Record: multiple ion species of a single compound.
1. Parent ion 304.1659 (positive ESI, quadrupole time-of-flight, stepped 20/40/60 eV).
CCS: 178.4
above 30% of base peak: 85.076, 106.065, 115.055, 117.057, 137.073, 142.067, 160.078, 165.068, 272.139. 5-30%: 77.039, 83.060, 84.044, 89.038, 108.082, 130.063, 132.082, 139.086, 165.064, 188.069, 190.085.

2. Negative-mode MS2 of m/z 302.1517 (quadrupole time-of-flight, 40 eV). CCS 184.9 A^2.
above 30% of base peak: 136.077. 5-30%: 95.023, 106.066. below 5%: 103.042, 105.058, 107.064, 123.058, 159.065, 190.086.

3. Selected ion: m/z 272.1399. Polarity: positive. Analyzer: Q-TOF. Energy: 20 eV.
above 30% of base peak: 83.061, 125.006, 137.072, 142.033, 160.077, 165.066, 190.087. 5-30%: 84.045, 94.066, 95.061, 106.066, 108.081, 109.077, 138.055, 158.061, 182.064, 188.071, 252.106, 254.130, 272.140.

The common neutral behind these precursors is 303.1586 from 304.1659 as [M+H]+, 303.1590 from 302.1517 as [M-H]-, 303.1588 from 272.1399 as [M+H-CH3OH]+.
1. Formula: C16H21N3O3
2. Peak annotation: from the [M-H]- precursor, 136.077 C8H10NO-; 106.066 C7H8N-; 95.023 C4H3N2O-
3. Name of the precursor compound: N-[3-(methoxymethyl)phenyl]-3-(3-propyl-1,2,4-oxadiazol-5-yl)propanamide
4. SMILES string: CCCc1noc(CCC(=O)Nc2cccc(COC)c2)n1
